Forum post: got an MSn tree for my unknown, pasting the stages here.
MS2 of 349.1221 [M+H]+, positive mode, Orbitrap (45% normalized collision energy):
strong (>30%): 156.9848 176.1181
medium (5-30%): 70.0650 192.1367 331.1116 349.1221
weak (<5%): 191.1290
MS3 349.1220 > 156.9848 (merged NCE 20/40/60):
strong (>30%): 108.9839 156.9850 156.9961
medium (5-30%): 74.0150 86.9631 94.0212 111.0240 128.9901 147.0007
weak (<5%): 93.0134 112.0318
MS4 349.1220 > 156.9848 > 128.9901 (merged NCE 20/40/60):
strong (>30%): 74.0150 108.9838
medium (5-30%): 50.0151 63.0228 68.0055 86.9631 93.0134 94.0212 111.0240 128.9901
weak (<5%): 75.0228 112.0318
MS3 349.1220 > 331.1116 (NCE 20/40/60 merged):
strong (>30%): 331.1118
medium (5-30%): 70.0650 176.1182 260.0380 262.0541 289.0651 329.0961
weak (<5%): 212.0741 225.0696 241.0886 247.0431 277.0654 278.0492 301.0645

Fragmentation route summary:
C17H19ClFN4O+ -(C10H16N4)-> C7H3ClFO+ -(CO)-> C6H3ClF+
C17H19ClFN4O+ -(H2O)-> C17H17ClFN4+
formula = C17H18ClFN4O
smiles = Cc1cc(CNC(=O)c2ccc(F)cc2Cl)nc(N2CCCC2)n1
